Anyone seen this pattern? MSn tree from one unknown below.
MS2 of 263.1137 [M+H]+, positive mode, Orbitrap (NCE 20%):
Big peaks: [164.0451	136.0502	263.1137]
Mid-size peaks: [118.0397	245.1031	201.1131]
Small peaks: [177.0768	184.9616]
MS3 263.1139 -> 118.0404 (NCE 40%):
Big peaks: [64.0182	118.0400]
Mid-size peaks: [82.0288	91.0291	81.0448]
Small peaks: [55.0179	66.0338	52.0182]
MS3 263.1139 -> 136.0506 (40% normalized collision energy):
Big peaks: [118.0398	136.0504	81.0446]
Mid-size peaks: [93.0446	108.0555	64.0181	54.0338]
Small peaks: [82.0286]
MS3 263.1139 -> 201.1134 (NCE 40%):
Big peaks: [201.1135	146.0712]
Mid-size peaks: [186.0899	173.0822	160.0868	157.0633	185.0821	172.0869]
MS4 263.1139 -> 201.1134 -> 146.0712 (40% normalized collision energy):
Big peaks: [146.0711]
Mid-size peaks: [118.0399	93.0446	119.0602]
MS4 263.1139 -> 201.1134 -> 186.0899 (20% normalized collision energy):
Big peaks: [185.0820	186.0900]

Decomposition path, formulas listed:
C12H15N4O3+ -(C6H11NO3)-> C6H4N3+
C12H15N4O3+ -(CH2O3)-> C11H13N4+ -(C3H5N)-> C8H8N3+
C12H15N4O3+ -(CH2O3)-> C11H13N4+ -(CH3)-> C10H10N4+
{"formula": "C12H14N4O3", "smiles": "CN(CCCC(=O)O)C(=O)c1ncnc2[nH]ccc12", "name": "4-[methyl(7H-pyrrolo[2,3-d]pyrimidine-4-carbonyl)amino]butanoic acid"}
